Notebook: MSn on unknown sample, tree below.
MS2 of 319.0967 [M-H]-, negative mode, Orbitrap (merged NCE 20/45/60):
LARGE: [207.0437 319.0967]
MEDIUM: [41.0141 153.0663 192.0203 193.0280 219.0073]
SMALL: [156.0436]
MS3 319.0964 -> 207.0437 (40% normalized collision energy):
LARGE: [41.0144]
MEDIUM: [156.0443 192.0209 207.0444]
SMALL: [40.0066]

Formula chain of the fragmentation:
C15H16ClN4O2- -(C6H8O2)-> C9H8ClN4-
{"formula": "C15H17ClN4O2", "smiles": "Cn1nc(-c2ccccc2Cl)nc1NC(=O)C1CCOCC1"}
